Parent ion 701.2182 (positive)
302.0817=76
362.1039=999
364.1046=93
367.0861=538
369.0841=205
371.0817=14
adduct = [2M+Na]+
formula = C16H21NO5S
rdbe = 7
smiles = COC1(C(=O)O)CCCN(S(=O)(=O)C2Cc3ccccc3C2)C1
instrument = Bruker timsTOF Pro 2
collision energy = 40 eV
ccs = 251.3
